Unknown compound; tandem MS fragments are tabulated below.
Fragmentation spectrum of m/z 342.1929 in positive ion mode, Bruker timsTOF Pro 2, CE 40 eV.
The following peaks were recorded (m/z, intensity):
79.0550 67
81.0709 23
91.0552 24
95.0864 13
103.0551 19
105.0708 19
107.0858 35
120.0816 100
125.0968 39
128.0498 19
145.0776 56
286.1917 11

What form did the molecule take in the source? [M+H]+. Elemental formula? C18H23N5O2. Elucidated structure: O=C(NC1CCCC2OCCC12)C(Cc1ccccc1)n1cnnn1. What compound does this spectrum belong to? N-(octahydro-1-benzofuran-4-yl)-3-phenyl-2-(1H-1,2,3,4-tetrazol-1-yl)propanamide.
